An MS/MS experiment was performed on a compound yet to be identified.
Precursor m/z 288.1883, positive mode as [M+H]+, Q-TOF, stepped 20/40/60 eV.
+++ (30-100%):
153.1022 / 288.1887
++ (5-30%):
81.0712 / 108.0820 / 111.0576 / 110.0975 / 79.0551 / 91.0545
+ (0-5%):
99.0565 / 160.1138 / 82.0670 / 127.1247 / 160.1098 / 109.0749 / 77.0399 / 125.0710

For [M+H]+ the neutral molecule weighs 288.1883 - 1.0073 = 287.1810.
At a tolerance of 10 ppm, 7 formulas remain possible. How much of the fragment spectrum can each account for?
C14H23F2N3O +0.4 ppm, 92%
C9H21N9O2 -2.8 ppm, 91%
C17H22FN3 +4.3 ppm, 31%
C7H20F3N9 +5.7 ppm, 61%
C14H26FN3S -7.4 ppm, 28%
No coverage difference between C14H23F2N3O and C9H21N9O2 was observed; formula = C14H23F2N3O (+0.4 ppm, RDBE 4).
Assigned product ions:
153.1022 C8H13N2O+, loss of C6H11F2N
127.1247 C7H15N2+, loss of C7H9F2NO
110.0975 C7H12N+, loss of C7H12F2N2O
109.0749 C6H9N2+, loss of C8H15F2NO
99.0565 C4H7N2O+, loss of C10H17F2N
91.0545 C7H7+, loss of C7H17F2N3O
82.0670 C5H8N+, loss of C9H16F2N2O
81.0712 C6H9+, loss of C8H15F2N3O
Final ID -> O=C(NC1CCC(F)(F)CC1)N1C2CCNCC1CC2 | C14H23F2N3O
